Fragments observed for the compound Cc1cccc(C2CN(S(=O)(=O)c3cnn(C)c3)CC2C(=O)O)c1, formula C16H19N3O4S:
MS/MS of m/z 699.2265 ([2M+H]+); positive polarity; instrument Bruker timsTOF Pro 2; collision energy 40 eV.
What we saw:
332.106 100 C16H18N3O3S+
350.117 66 C16H20N3O4S+
222.058 43 C11H12NO2S+
250.054 13 C12H12NO3S+
83.061 12 C4H7N2+
186.092 10 C12H12NO+
145.007 10 C4H5N2O2S+
158.097 8 C11H12N+
159.081 6 C11H11O+
160.086 5
143.085 4 C11H11+
174.038 4 C10H8NS+
204.048 3 C11H10NOS+
